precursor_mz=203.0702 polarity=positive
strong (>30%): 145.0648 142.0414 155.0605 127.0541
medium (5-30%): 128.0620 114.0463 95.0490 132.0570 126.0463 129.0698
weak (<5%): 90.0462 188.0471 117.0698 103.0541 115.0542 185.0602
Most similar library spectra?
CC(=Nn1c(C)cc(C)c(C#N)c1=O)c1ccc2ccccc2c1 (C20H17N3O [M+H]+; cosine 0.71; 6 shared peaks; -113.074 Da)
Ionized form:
[M+H]+
Possible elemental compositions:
C12H10O3 (-0.3 ppm), C10H12F2S (+0.7 ppm), C4H12ClFN4O2 (-1.8 ppm), C6H11N4O2P (+4.8 ppm); 7 CHNOPSFCl formulas within 5 ppm
Which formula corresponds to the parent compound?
C12H10O3
Key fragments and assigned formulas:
145.0648 C10H9O+; 142.0414 C10H6O+; 127.0541 C10H7+
Structure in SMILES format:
COc1cc2ccccc2cc1C(=O)O
Substance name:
3-Methoxy-2-naphthoic acid
Instrument:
Orbitrap ID-X
Energy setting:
NCE 60
